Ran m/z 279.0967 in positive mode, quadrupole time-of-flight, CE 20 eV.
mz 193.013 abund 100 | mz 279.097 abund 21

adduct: [M+H]+
neutral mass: 278.0889
formula: C14H15FN2OS
groups: amide; primary amine; benzene ring; pyrrolidine; thiophene; aryl fluoride
smiles: Cc1c(C(=O)N2CCC(N)C2)sc2cccc(F)c12
